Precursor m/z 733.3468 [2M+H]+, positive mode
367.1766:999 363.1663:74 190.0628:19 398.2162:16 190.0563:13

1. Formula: C20H22N4O3
2. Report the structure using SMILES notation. COc1ccc(C2CCCN2C(=O)c2cnc3c(cnn3C)c2OC)cc1
3. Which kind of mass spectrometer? Bruker timsTOF Pro 2
4. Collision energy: 20 eV
5. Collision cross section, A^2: 254.8
